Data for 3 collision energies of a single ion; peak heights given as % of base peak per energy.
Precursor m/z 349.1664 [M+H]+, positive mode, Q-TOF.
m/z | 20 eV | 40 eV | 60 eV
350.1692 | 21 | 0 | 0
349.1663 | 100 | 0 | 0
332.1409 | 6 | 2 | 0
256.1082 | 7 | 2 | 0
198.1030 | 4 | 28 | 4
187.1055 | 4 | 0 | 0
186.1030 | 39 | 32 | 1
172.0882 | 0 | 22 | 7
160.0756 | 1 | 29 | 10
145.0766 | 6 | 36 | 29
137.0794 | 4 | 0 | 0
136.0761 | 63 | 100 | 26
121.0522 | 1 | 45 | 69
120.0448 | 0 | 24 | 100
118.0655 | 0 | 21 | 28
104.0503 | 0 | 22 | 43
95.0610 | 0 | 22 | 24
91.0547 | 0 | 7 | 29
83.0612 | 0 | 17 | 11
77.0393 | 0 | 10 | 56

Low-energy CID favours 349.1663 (C20H21N4O2+), whereas high-energy CID favours 120.0448 (C7H6NO+).
Write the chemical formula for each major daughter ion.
198.1030 C12H12N3+; 186.1030 C11H12N3+; 172.0882 C10H10N3+; 160.0756 C10H10NO+; 145.0766 C9H9N2+; 136.0761 C8H10NO+; 120.0448 C7H6NO+; 118.0655 C8H8N+
Anyone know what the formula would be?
C20H20N4O2
Elucidated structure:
COc1ccccc1N1CCC(Nc2cnn(-c3ccccc3)c2)C1=O
